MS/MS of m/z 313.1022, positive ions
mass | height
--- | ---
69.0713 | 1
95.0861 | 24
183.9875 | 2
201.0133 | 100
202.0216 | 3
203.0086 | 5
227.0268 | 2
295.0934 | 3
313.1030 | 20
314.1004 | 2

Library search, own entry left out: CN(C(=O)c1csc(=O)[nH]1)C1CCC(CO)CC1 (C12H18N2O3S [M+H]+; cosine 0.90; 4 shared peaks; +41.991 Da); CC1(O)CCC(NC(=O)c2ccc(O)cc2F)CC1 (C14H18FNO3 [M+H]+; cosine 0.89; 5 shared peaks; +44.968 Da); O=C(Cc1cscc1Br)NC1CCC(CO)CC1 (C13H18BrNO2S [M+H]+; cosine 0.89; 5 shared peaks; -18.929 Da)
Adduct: [M+H]+
Mass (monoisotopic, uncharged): 312.0944
Possible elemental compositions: C12H11F3N6O (+0.9 ppm), C14H17FN2O3S (+1.7 ppm), C11H16ClF3N4O (-5.0 ppm); 56 CHNOPSFCl formulas within 10 ppm
Formula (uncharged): C14H17FN2O3S
What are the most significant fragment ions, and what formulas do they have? 295.0934 C14H16FN2O2S+; 201.0133 C7H6FN2O2S+; 95.0861 C7H11+
Q: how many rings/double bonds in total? 7
Predicted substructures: alcohol, nitrile, sulfonamide, benzene ring, aryl fluoride
Structure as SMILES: CC1(CO)CCCC1NS(=O)(=O)c1cccc(F)c1C#N
Instrument: Bruker timsTOF Pro 2
CE: 20 eV
CCS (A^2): 161.4
